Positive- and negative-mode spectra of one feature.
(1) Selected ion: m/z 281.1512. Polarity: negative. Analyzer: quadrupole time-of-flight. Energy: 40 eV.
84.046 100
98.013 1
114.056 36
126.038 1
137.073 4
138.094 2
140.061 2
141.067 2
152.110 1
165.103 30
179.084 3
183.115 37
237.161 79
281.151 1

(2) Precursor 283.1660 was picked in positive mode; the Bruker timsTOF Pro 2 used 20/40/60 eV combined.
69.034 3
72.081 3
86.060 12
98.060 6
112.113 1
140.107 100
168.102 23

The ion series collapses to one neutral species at 282.1585 from 281.1512 as [M-H]-; 282.1587 from 283.1660 as [M+H]+.
Q: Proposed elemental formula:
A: C14H22N2O4
Q: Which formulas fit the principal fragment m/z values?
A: from the [M+H]+ precursor, 168.102 C9H14NO2+, 140.107 C8H14NO+, 98.060 C5H8NO+, 86.060 C4H8NO+, 69.034 C4H5O+
Q: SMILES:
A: CC(C)C(C(=O)N1CCC(C(=O)O)C1)N1CCCC1=O
Q: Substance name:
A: 1-[3-methyl-2-(2-oxopyrrolidin-1-yl)butanoyl]pyrrolidine-3-carboxylic acid
